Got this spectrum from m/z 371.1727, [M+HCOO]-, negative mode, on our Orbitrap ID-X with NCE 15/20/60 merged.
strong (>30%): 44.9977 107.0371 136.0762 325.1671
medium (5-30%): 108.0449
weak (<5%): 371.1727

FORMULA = C18H22N4O2
PRECURSOR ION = C19H23N4O4-
FRAGMENTS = 325.1671 C18H21N4O2-, 136.0762 C8H10NO-, 108.0449 C6H6NO-
NEUTRAL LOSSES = CH2O2 (formic acid from the adduct) to 325.1671
SMILES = CCOc1cccc(NC(=O)NC2CCN(c3ccccn3)C2)c1
